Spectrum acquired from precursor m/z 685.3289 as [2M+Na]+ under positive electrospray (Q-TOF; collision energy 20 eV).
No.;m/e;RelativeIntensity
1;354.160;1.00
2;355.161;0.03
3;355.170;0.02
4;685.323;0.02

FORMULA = C18H22FN3O2
